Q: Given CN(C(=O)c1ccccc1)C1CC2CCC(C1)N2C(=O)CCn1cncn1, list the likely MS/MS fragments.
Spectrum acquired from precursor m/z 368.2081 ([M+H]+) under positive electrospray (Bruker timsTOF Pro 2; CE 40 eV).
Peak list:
ABUNDANT (above 30% of base peak) at m/z 105.034,110.097,164.108.
LESS ABUNDANT (5-30%) at m/z 77.039,93.070,124.051,136.076,299.175.
CCS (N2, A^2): 184.8
